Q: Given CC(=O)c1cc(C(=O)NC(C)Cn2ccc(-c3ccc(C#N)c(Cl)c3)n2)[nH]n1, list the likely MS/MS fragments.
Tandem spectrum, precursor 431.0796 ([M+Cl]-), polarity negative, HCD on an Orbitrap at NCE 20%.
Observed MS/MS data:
mz,intensity
395.1016,100
202.0175,7
192.0773,2
